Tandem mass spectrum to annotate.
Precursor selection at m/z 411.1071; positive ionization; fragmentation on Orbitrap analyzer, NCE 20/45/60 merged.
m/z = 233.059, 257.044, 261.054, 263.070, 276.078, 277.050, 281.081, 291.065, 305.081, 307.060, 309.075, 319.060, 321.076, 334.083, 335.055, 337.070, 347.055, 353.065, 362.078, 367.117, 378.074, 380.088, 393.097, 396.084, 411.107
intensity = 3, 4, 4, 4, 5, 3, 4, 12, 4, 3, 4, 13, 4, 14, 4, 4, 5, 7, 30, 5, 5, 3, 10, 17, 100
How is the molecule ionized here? [M+H]+. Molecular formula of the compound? C22H18O8. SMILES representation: COc1cc(-c2c3c(c(O)c4cc5c(cc24)OCO5)COC3=O)cc(OC)c1OC. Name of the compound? Dehydropodophyllotoxin.
